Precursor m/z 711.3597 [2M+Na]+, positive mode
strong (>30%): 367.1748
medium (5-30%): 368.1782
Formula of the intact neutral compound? C18H24N4O3
Instrument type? Bruker timsTOF Pro 2
CE: 60 eV
Collision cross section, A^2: 265.6
